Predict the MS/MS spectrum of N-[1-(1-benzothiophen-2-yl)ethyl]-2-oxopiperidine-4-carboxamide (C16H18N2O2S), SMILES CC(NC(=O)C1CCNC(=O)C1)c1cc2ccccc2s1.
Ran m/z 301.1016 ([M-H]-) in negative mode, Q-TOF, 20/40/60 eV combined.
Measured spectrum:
**major (above 30% of base peak)** 301.102, 167.082, 133.012
**moderate (5-30%)** 124.040
**minor (below 5%)** 286.078
Ion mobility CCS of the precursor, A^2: 176.0
